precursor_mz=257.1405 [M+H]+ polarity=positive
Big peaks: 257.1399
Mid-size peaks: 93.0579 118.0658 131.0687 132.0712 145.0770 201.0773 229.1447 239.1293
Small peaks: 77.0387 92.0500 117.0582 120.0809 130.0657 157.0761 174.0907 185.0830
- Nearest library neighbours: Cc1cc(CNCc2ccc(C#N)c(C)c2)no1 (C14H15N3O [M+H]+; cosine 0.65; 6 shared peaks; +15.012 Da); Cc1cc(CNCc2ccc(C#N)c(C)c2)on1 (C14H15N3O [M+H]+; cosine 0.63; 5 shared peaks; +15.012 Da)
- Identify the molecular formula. C14H16N4O
- Parent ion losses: H2O (water) to 239.1293; CO (carbon monoxide) to 229.1447
- Predicted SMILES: Cc1cc(-c2cc(NC(=O)C3(C)CC3)[nH]n2)ccn1
- Instrument: Bruker timsTOF Pro 2
- Energy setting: 20/40/60 eV combined
- Collision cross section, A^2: 165.6
